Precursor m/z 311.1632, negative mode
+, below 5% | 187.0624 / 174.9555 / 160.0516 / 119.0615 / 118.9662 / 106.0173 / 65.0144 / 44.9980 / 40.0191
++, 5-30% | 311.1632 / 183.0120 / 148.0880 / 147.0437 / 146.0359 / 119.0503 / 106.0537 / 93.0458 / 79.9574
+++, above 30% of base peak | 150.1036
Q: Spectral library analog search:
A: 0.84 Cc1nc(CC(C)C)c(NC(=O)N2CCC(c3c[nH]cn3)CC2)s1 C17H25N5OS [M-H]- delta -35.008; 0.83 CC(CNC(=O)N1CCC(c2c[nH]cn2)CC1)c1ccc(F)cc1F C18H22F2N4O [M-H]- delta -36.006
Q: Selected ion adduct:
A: [M-H]-
Q: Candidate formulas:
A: C13H29O6P (+1.0 ppm), C8H22ClFN10 (+1.1 ppm), C16H20N6O (+2.0 ppm), C15H25ClN4O (-3.9 ppm); 15 CHNOPSFCl formulas within 5 ppm
Q: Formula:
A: C16H20N6O
Q: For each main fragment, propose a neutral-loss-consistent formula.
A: 150.1036 C8H12N3-; 148.0880 C8H10N3-; 147.0437 C7H5N3O-; 106.0537 C6H6N2-; 93.0458 C5H5N2-
Q: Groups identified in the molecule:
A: methoxy, tertiary amine, pyridine, piperidine, imidazole
Q: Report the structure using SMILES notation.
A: COc1ccc2[nH]c(CN3CCC(c4ncc[nH]4)CC3)nc2n1
Q: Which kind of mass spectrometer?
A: Orbitrap ID-X, MSn scans merged into one pseudo-MS2
Q: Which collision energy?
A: merged NCE 20/40/45/60
